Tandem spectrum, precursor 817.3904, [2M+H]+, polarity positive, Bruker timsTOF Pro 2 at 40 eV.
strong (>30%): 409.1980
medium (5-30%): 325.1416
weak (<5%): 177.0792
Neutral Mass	408.1910
Formula	C21H24N6O3
Precursor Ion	C42H49N12O6+
Fragments	409.1980 C21H25N6O3+; 325.1416 C16H17N6O2+
Groups	amide, benzene ring, pyrazole
Smiles	Cc1ccc(NC(=O)C(C)(C)C)cc1NC(=O)c1cnn(-c2ccc(=O)[nH]n2)c1C
